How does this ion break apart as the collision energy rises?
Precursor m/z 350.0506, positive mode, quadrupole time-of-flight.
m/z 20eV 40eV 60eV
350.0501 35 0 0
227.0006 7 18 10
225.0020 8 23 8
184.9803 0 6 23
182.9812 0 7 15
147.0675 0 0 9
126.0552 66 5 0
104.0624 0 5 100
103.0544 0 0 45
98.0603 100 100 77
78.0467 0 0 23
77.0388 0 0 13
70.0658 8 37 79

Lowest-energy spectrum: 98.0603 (C5H8NO+) on top. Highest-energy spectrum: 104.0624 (C8H8+) on top.
Q: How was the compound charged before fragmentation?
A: [M+H]+
Q: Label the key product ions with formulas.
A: 225.0020 C9H10BrN2+; 182.9812 C8H8Br+; 104.0624 C8H8+; 103.0544 C8H7+; 98.0603 C5H8NO+; 77.0388 C6H5+; 70.0658 C4H8N+
Q: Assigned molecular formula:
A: C15H16BrN3O2
Q: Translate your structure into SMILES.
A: c1(Br)c(C)cc(-c2noc(C3CCC(=O)NC3)n2)cc1C
